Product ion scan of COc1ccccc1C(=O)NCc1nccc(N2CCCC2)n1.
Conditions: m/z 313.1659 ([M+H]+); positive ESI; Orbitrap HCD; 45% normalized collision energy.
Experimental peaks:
70.065 6 C4H8N+
135.043 100 C8H7O2+
162.102 3 C9H12N3+
295.155 10 C17H19N4O+
313.166 2 C17H21N4O2+
